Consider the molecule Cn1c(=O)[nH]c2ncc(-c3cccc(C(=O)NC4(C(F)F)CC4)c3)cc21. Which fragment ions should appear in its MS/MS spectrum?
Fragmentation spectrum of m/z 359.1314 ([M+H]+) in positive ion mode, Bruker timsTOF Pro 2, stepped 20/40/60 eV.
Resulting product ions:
196.088	2
209.063	3
224.083	22
225.090	20
236.075	3
251.093	36	C14H11N4O+
252.090	8
274.098	2
279.089	3	C15H11N4O2+
291.125	6
319.120	9	C18H15N4O2+
339.126	16	C18H16FN4O2+
359.133	100	C18H17F2N4O2+
